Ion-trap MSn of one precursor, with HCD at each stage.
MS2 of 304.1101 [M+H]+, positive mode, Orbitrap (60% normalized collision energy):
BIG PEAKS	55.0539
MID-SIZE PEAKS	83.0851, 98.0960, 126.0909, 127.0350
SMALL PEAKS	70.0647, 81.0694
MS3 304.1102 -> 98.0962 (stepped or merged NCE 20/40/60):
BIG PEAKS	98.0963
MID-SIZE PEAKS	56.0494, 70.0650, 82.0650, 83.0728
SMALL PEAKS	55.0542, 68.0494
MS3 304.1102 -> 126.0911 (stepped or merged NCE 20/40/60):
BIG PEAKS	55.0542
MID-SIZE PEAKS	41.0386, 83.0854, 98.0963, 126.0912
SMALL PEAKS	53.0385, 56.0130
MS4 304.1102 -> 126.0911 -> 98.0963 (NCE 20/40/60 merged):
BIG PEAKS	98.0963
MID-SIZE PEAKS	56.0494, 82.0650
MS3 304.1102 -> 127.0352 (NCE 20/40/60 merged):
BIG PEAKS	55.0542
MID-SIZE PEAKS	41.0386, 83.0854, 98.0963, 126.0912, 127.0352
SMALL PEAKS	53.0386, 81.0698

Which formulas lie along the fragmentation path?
C17H19ClNO2+ -(C11H7ClO2)-> C6H12N+
C17H19ClNO2+ -(C10H7ClO)-> C7H12NO+ -(CO)-> C6H12N+
- Determine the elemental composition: C17H18ClNO2
- Elucidated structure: Clc1c(OC(=O)N2CCCCCC2)ccc2ccccc12
